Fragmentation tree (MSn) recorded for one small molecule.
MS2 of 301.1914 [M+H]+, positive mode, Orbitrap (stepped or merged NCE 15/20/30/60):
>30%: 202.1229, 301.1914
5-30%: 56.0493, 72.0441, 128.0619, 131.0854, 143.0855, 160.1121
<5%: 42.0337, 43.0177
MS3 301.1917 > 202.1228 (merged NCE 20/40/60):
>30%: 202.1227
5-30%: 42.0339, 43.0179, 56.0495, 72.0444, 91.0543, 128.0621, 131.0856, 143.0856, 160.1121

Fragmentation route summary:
C18H25N2O2+ -(C5H9NO)-> C13H16NO+
Deduce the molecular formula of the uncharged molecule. C18H24N2O2. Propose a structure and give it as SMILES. CC(=O)N1CCC(C(=O)NC2CCC2)(c2ccccc2)CC1.
